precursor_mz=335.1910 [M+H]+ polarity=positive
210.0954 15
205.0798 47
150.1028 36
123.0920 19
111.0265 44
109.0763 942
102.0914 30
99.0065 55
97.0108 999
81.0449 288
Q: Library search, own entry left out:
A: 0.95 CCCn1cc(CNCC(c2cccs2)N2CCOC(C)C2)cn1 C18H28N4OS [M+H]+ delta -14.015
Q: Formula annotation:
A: C17H26N4OS
Q: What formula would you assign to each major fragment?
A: 205.0798 C11H13N2S+; 111.0265 C6H7S+; 109.0763 C6H9N2+; 97.0108 C5H5S+; 81.0449 C4H5N2+
Q: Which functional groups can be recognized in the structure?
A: secondary amine; tertiary amine; morpholine; thiophene; pyrazole
Q: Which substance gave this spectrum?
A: [(1-ethyl-1H-pyrazol-4-yl)methyl][2-(2-methylmorpholin-4-yl)-2-(thiophen-2-yl)ethyl]amine
Q: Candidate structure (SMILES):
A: CCn1cc(CNCC(c2cccs2)N2CCOC(C)C2)cn1
Q: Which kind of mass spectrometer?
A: Bruker timsTOF Pro 2
Q: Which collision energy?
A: 40 eV
Q: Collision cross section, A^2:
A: 175.1
